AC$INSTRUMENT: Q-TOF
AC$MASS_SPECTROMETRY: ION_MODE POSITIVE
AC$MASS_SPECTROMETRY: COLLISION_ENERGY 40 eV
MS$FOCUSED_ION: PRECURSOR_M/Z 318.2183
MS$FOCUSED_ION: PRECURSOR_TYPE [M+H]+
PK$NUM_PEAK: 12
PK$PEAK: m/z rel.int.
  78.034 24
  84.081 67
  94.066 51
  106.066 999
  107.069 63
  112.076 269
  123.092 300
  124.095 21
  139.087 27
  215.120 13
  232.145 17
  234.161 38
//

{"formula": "C18H27N3O2", "diagnostic_ions": "84.081 = tetrahydropyridinium (piperidine type)", "smiles": "CC(C)(C)C(=O)N1CCC(C(=O)NCCc2ccccn2)CC1"}
